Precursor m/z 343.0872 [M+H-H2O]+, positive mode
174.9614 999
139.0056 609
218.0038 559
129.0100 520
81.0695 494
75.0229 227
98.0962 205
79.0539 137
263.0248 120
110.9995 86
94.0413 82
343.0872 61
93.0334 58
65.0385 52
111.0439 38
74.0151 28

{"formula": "C15H21ClN2O4S", "precursor_ion": "C15H20ClN2O3S+", "fragments": "218.0038 C8H9ClNO2S+, 174.9614 C6H4ClO2S+, 81.0695 C6H9+", "rdbe": "6", "smiles": "CC(NS(=O)(=O)c1ccc(Cl)cc1)C(=O)NCC1(O)CCCC1", "instrument": "Orbitrap ID-X, MSn scans merged into one pseudo-MS2", "collision_energy": "NCE 20/30/40/60 merged"}
